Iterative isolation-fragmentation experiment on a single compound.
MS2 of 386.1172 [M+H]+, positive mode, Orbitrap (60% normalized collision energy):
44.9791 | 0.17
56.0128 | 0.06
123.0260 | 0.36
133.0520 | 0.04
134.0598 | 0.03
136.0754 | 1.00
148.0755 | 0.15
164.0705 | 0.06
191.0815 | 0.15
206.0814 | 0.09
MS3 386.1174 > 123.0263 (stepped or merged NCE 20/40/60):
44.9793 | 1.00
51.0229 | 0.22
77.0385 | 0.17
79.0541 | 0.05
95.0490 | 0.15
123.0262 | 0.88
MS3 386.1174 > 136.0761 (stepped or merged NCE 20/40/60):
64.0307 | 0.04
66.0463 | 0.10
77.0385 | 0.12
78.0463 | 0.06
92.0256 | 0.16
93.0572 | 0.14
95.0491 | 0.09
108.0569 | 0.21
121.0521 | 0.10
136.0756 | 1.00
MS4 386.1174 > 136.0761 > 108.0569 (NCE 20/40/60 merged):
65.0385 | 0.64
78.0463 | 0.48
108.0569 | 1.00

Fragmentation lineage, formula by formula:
C19H20N3O4S+ -(C12H13N3O4)-> C7H7S+
C19H20N3O4S+ -(C11H10N2O3S)-> C8H10NO+ -(CH2N)-> C7H8O+
formula: C19H19N3O4S
smiles: COc1cccc(N2CC(=O)N(NC(=O)CSc3ccccc3)CC2=O)c1
